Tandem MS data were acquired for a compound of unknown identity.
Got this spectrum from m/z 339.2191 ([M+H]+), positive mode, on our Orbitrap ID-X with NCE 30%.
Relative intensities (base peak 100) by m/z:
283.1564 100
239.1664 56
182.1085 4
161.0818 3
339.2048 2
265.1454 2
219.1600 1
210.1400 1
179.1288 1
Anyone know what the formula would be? C17H27FN4O2. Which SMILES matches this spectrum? CC(C)c1ncnc(N(C)CC2CN(C(=O)OC(C)(C)C)C2)c1F.
